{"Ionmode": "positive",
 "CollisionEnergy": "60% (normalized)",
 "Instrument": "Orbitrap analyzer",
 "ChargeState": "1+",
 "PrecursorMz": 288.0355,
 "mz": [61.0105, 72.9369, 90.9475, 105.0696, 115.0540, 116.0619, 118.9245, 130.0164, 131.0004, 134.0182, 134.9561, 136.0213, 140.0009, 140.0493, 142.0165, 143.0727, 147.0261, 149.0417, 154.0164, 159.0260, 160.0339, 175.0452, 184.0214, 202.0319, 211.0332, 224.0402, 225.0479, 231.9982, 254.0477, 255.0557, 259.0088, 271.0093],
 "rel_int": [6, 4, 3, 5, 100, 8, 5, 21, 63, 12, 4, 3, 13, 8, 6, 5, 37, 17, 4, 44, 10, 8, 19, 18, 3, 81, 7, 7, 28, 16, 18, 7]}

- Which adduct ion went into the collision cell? [M+H-H2O]+
- Empirical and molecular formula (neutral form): C14H12ClN3OS
- Exercise: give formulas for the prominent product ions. 159.0260 C10H7S+, 147.0261 C9H7S+, 130.0164 C4H5ClN3+
- Ring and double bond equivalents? 10
- What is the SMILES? OC(CNc1ncc(Cl)cn1)c1csc2ccccc12
